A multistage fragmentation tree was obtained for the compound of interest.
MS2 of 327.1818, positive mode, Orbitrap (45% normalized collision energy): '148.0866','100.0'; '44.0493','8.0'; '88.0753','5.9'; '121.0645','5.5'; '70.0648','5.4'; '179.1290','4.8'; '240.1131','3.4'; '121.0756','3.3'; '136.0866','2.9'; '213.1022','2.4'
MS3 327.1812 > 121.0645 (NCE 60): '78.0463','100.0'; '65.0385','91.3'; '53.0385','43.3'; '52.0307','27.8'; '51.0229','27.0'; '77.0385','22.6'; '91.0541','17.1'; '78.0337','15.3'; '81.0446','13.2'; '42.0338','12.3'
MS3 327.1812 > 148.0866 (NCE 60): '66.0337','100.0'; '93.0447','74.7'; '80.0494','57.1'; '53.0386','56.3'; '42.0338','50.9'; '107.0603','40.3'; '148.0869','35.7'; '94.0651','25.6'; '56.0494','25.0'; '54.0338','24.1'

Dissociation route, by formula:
C18H23N4O2+ -(C10H14N4O)-> C8H9O+
C18H23N4O2+ -(C10H13NO2)-> C8H10N3+
- State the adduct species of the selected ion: [M+H]+
- Neutral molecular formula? C18H22N4O2
- Can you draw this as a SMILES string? COc1cccc(CC(=O)N(C)C2CN(c3ccc(C)nn3)C2)c1
